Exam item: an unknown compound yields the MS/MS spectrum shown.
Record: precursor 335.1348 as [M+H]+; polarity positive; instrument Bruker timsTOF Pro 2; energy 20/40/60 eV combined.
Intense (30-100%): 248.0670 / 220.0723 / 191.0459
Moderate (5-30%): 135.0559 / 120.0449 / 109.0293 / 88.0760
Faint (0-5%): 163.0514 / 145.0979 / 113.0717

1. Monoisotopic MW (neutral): 334.1277
2. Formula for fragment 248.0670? C11H10N3O4+
3. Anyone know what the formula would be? C15H18N4O5
4. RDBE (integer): 9
5. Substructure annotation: lactam; methoxy; urea; furan
6. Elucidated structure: COCCN1CN(C(=O)Nc2cc(-c3ccoc3C)on2)CC1=O
